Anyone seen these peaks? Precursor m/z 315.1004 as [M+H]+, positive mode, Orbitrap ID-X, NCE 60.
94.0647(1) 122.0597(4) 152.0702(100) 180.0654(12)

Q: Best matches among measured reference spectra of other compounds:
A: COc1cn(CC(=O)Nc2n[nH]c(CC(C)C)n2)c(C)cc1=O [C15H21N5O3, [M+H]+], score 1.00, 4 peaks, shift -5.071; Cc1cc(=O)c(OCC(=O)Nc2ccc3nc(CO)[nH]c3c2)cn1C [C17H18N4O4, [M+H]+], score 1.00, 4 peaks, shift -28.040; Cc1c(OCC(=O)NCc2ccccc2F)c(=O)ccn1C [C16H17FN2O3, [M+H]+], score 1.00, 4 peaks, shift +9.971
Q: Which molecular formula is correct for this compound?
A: C13H18N2O5S
Q: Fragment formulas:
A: 180.0654 C9H10NO3+; 152.0702 C8H10NO2+; 122.0597 C7H8NO+
Q: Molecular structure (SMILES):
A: COc1cn(CC(=O)NC2CCS(=O)(=O)C2)c(C)cc1=O
